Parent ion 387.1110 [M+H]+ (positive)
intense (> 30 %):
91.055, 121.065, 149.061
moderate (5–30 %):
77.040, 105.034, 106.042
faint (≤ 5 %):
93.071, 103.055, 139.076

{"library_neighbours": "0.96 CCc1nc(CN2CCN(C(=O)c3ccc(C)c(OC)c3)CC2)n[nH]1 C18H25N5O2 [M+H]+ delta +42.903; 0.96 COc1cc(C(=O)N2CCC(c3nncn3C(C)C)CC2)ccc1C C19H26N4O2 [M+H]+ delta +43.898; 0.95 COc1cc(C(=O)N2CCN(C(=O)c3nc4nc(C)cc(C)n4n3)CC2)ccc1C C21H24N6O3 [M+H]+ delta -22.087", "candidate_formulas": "C14H23FO9S (-2.5 ppm), C16H17F3N4O2S (+3.3 ppm), C13H24ClFN4O2S2 (+6.2 ppm), C22H15FN4S (+9.3 ppm), C14H11FN10O3 (+9.7 ppm); 169 CHNOPSFCl formulas within 10 ppm", "formula": "C16H17F3N4O2S", "precursor_ion": "C16H18F3N4O2S+", "smiles": "COc1cc(C(=O)N2CCN(c3nnc(C(F)(F)F)s3)CC2)ccc1C", "name": "1-(3-methoxy-4-methylbenzoyl)-4-[5-(trifluoromethyl)-1,3,4-thiadiazol-2-yl]piperazine", "instrument": "Bruker timsTOF Pro 2", "collision_energy": "60 eV", "ccs": "185.7"}
